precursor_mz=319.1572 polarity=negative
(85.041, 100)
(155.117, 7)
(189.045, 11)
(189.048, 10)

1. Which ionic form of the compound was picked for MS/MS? [M-H]-
2. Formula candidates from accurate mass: C16H21FN4O2 (-1.2 ppm), C15H26ClFN2O2 (-6.9 ppm), C13H25ClN4O3 (+9.2 ppm); 30 CHNOPSFCl formulas within 10 ppm
3. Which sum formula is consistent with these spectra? C16H21FN4O2
4. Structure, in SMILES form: CC(NC(=O)NC(C)C(C)C)c1nc(-c2ccc(F)cc2)no1
5. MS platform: Bruker timsTOF Pro 2
6. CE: 20 eV
7. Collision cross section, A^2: 173.9
